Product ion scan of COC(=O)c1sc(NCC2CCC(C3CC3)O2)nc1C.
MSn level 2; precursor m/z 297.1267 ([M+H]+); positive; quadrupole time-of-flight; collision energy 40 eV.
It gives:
big peaks (above 30% of base peak) | 185.0387,173.0384,79.0546
mid-size peaks (5-30%) | 223.0545,215.0490,211.0539,197.0386,158.0276,141.0121,91.0550,81.0703,77.0390
